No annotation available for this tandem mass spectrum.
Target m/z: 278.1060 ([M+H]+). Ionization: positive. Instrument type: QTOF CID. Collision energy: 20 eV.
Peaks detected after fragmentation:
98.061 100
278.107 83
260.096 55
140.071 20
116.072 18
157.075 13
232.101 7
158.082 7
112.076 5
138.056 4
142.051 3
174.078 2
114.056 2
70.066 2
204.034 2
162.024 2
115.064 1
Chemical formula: C11H19NO5S
Please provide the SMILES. CC(C)CS(=O)(=O)CC(=O)N1CCC(C(=O)O)C1
Library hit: 1-[2-(2-methylpropanesulfonyl)acetyl]pyrrolidine-3-carboxylic acid
